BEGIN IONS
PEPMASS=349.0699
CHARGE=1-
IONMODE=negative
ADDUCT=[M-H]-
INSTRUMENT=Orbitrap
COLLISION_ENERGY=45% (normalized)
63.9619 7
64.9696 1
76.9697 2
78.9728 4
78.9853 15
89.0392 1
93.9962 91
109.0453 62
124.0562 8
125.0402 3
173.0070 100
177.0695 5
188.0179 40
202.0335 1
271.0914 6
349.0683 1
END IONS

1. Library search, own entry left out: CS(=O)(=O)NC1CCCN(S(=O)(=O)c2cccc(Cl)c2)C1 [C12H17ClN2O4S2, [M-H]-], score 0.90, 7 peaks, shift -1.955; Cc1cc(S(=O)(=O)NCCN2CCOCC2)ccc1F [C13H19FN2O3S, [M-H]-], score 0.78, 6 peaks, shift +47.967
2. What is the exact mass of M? 350.0770
3. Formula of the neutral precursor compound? C13H19FN2O4S2
4. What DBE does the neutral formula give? 5
5. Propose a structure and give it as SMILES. S(=O)(=O)(c1ccc(C)c(F)c1)N1CCCC(NS(C)(=O)=O)C1
